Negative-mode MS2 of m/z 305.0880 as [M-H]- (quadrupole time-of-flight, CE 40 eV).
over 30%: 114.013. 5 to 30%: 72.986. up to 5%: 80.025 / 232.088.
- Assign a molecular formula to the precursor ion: C14H14FN4OS-
- Composition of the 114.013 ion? C3H4N3S-
- Elemental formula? C14H15FN4OS
- Sum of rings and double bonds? 9
- In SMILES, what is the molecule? Cc1nnc(NC(=O)NC2(c3ccc(F)cc3)CCC2)s1
